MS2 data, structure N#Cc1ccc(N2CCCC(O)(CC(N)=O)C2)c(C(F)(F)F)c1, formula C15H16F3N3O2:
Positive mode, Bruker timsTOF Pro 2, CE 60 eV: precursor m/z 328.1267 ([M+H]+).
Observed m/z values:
mass/charge,Rel. Int.,label
152.0310,829,C8H4F2N+
170.0216,540,C8H3F3N+
179.0424,437,
197.0364,847,C11H5N2O2+
205.0766,389,C14H9N2+
210.0589,1000,
225.0821,511,
265.0952,377,C14H12F3N2+
Collision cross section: 167.9
